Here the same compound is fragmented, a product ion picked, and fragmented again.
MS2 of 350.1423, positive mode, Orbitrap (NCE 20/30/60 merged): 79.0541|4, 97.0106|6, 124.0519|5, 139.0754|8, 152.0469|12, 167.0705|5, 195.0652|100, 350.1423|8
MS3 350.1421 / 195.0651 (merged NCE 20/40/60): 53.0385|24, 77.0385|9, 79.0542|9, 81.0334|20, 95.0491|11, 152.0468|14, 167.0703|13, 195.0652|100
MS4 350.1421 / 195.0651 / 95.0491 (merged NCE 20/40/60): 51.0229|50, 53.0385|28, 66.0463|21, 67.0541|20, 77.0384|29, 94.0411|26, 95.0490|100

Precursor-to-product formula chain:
C18H24NO4S+, minus C8H13NS gives C10H11O4+
ADDUCT: [M+H]+
FORMULA: C18H23NO4S
SMILES: COc1cc(C(=O)NCC(C)(C)c2ccsc2)cc(OC)c1OC
